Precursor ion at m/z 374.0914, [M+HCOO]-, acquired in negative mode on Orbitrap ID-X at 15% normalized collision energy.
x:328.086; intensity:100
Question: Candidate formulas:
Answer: C14H19NO6S (-0.3 ppm), C12H13F2N5O4 (-1.1 ppm), C12H16ClF4N3O (+4.2 ppm), C10H13ClFN9O (+5.0 ppm); 29 CHNOPSFCl formulas within 5 ppm
Question: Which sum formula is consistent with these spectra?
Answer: C14H19NO6S
Question: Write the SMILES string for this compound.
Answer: O(C)c1c(OC)cc(C(=O)NC2CCS(=O)(=O)C2)cc1OC
